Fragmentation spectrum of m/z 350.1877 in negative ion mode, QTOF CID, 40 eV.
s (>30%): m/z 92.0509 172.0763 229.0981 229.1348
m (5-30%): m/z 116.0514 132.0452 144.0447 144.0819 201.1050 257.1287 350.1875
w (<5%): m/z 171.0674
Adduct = [M-H]-
Formula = C21H25N3O2
Smiles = c1ccccc1NC(=O)CN1CCCc2c(C(=O)NC(C)C)cccc21
Name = 1-[(phenylcarbamoyl)methyl]-N-(propan-2-yl)-1,2,3,4-tetrahydroquinoline-5-carboxamide
